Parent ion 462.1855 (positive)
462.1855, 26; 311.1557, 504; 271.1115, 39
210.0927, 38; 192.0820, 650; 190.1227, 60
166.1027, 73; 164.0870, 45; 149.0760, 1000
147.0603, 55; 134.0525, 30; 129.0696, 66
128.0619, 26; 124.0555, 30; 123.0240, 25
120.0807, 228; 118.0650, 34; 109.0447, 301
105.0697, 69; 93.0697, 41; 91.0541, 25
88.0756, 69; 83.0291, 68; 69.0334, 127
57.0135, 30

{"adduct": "[M+H]+", "candidate_formulas": "C23H28FN3O4S (-0.5 ppm), C21H30F2NO6P (+0.7 ppm), C14H31N5O10S (-2.0 ppm), C13H29ClF5N7OS (+4.2 ppm); 105 CHNOPSFCl formulas within 5 ppm", "formula": "C23H28FN3O4S", "diagnostic_ions": "109.0447 = fluorobenzyl", "smiles": "O=C(NCc1ccccc1CS(=O)(=O)N1CCOCC1)N1CCCC1c1ccc(F)cc1", "instrument": "Orbitrap ID-X, MSn scans merged into one pseudo-MS2", "collision_energy": "NCE 20/30/40/60 merged"}
